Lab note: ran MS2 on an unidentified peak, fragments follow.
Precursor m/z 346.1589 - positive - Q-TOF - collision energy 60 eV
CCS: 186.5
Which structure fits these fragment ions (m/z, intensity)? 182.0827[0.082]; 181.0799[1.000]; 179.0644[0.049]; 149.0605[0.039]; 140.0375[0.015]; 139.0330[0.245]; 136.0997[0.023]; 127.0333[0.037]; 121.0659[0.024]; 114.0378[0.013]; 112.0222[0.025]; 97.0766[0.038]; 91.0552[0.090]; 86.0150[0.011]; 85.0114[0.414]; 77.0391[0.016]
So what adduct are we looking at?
[M+H]+
Identify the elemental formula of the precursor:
C18H24N3O2S+
Annotate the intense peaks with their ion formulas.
181.0799 C9H13N2S+; 139.0330 C6H7N2S+; 91.0552 C7H7+
Which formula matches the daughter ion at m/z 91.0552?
C7H7+
Composition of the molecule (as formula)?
C18H23N3O2S
Number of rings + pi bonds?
9
Predicted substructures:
amide, methoxy, aniline nitrogen, benzene ring, pyrrolidine, thiazole
Elucidated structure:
COc1cc(C(=O)NCCc2csc(N3CCCC3)n2)ccc1C
